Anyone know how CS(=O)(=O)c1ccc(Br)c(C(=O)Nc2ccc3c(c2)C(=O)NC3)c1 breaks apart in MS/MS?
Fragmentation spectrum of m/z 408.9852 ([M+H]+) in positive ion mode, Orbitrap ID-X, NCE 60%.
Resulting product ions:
97.0105 52
98.0183 45
107.0126 27
107.0489 41
132.0443 42 C8H6NO+
171.9518 43
181.9360 97 C7H3BrO+
182.9438 286 C7H4BrO+
184.9594 62 C7H6BrO+
186.9388 58
213.9259 30
260.9215 999 C8H6BrO3S+
